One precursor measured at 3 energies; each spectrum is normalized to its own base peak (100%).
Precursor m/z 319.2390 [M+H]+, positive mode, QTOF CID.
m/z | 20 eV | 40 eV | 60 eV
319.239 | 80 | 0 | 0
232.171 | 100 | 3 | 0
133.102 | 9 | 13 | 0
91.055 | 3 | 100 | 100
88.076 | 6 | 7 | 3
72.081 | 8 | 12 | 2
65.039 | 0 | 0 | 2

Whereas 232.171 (C15H22NO+) is the most intense fragment under gentle conditions, 91.055 (C7H7+) prevails under harsh ones.
Q: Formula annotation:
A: C19H30N2O2
Q: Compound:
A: N-[2-methyl-2-(morpholin-4-yl)propyl]-2-phenylpentanamide
Q: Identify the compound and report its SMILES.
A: CCCC(C(=O)NCC(C)(C)N1CCOCC1)c1ccccc1
